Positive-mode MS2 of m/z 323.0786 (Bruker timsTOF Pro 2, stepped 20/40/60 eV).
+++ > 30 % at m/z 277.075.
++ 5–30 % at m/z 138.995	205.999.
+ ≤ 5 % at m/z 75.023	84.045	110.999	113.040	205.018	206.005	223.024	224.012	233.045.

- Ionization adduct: [M+H]+
- Deduce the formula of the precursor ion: C15H16ClN2O4+
- Formula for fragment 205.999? C10H5ClNO2+
- What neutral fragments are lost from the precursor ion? CH2O2 (formic acid (or H2O + CO)) to 277.075
- Which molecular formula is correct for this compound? C15H15ClN2O4
- From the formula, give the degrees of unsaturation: 9
- Identify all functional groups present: carboxylic acid, amide, benzene ring, aryl chloride
- Report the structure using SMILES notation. CC(C)C(NC(=O)c1cc(-c2cccc(Cl)c2)on1)C(=O)O
